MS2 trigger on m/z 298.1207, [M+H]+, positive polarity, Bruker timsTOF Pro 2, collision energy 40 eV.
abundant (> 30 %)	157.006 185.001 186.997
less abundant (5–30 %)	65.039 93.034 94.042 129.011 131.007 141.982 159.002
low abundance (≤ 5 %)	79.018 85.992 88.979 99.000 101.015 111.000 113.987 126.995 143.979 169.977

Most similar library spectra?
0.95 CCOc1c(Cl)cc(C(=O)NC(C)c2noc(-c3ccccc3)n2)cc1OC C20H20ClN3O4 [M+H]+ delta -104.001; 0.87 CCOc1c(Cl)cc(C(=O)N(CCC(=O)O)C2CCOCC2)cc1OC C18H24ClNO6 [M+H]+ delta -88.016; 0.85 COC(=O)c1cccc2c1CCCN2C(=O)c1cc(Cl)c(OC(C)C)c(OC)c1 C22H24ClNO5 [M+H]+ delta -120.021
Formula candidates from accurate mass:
C15H20ClNO3 (+0.8 ppm), C8H19N5O5S (+9.2 ppm), C11H24NO4PS (-9.9 ppm); 32 CHNOPSFCl formulas within 10 ppm
Predicted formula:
C15H20ClNO3
Assign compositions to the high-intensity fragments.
185.001 C8H6ClO3+, 157.006 C7H6ClO2+, 129.011 C6H6ClO+, 111.000 C6H4Cl+
Compound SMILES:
COc1cc(C(=O)NC2CC2)cc(Cl)c1OCC(C)C
